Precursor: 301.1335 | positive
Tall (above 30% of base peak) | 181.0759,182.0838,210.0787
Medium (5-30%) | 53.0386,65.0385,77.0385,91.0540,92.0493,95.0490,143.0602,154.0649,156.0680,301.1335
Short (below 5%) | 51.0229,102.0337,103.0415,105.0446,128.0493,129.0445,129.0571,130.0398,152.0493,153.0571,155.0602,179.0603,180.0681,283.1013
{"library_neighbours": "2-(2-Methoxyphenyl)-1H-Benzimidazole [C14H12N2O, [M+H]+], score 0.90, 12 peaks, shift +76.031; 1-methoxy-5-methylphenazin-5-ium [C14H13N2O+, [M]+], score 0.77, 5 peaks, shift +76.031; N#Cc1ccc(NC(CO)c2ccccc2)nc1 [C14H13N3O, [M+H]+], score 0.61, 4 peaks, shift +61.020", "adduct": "[M+H]+", "neutral_mass": "300.1263", "formula": "C20H16N2O", "diagnostic_ions": "91.0540 = benzyl/tropylium, 77.0385 = phenyl", "smiles": "c1ccc(COc2ccc(-c3nc4ccccc4[nH]3)cc2)cc1", "name": "2-[4-(benzyloxy)phenyl]-1H-benzimidazole", "instrument": "Orbitrap ID-X, MSn scans merged into one pseudo-MS2", "collision_energy": "merged NCE 20/40/45/60"}
